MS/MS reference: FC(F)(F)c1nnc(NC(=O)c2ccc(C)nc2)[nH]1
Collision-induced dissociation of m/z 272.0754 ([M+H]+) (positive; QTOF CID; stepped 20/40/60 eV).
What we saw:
Abundant, >30%: [272.076 [C10H9F3N5O+], 94.065 [C6H8N+]]
Less abundant, 5-30%: [159.012 [C4HF2N4O+], 148.063, 120.045 [C7H6NO+], 93.057, 92.050 [C6H6N+], 78.034 [C5H4N+]]
Low abundance, <5%: [254.065 [C10H7F3N5+], 179.018 [C4H2F3N4O+], 162.067, 119.061 [C7H7N2+], 91.010]
CCS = 155.7
